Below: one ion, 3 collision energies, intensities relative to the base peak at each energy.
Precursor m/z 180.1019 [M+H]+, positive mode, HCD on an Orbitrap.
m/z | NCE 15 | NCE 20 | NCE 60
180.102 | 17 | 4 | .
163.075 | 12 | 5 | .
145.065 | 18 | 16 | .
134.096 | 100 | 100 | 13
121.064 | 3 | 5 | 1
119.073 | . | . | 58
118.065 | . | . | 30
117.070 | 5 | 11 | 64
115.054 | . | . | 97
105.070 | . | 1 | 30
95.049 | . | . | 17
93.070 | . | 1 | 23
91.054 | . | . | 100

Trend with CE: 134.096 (C9H12N+) dominant early, 91.054 (C7H7+) dominant late.
1. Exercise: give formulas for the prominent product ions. 163.075 C10H11O2+; 145.065 C10H9O+; 134.096 C9H12N+; 119.073 C8H9N+; 118.065 C8H8N+; 117.070 C9H9+; 115.054 C9H7+; 105.070 C8H9+
2. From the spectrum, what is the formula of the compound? C10H13NO2
3. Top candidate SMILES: Cc1ccccc1CC(N)C(=O)O
4. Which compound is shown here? 2-Amino-3-(o-tolyl)propanoic acid
